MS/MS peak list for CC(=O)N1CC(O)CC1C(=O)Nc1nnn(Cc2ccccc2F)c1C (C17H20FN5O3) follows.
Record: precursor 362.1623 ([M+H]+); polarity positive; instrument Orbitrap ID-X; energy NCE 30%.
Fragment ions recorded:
86.0600 64 C4H8NO+
109.0449 9 C7H6F+
128.0707 100 C6H10NO2+
156.0656 11 C7H10NO3+
207.1044 18 C10H12FN4+
231.1047 4 C12H12FN4+
344.1521 4 C17H19FN5O2+
